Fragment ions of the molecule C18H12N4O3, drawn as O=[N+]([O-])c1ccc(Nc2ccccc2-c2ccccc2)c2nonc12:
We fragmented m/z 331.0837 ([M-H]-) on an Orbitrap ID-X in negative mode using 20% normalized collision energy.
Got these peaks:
m/z 45.993/2(NO2-) 116.025/100(C6H2N3-) 119.025/5(C6H3N2O-) 136.999/3 162.018/15(C6H2N4O2-) 193.077/7 208.051/27(C12H6N3O-) 271.087/5(C18H11N2O-) 284.082/39(C18H10N3O-) 285.090/52(C18H11N3O-) 301.085/5(C18H11N3O2-) 331.082/81(C18H11N4O3-)
